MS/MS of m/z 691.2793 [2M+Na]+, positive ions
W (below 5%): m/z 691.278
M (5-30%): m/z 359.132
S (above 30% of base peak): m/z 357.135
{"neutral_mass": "334.1448", "formula": "C18H23ClN2O2", "instrument": "Bruker timsTOF Pro 2", "collision_energy": "20 eV", "ccs": "258.4"}
